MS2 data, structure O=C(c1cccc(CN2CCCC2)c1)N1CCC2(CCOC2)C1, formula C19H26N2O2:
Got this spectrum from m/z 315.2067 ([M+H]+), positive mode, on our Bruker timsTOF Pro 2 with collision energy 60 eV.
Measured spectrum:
MAJOR, over 30%: [91.0542 [C7H7+]; 119.0493 [C8H7O+]]
MODERATE, 5 to 30%: [65.0385 [C5H5+]]
